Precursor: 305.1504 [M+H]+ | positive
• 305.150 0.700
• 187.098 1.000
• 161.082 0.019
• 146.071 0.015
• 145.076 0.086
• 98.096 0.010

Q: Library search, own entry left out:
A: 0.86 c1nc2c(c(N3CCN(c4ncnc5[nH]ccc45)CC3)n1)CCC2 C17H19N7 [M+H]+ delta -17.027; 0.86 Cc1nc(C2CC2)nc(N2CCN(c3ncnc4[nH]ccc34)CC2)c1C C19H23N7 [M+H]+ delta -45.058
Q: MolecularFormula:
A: C17H16N6
Q: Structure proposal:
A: Cc1cc2c(N3CC(n4cnc5ccccc54)C3)nccn2n1
Q: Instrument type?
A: Orbitrap ID-X
Q: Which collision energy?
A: 20% (normalized)
